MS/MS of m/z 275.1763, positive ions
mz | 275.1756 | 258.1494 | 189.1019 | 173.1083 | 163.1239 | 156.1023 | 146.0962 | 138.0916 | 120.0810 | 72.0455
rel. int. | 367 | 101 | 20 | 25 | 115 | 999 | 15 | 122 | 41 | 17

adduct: [M+H]+
candidate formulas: C13H23FN2O3 (-0.9 ppm), C16H22N2O2 (+3.3 ppm), C11H23ClN6 (+6.4 ppm); 10 CHNOPSFCl formulas within 10 ppm
formula: C16H22N2O2
fragments: 258.1494 C16H20NO2+, 163.1239 C10H15N2+, 156.1023 C8H14NO2+, 138.0916 C8H12NO+, 120.0810 C8H10N+
neutral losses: H3N (ammonia) to 258.1494
smiles: O=C(C(O)C1CCC1)N1CCNC(c2ccccc2)C1
instrument: Bruker timsTOF Pro 2
collision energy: 20 eV
ccs: 170.4
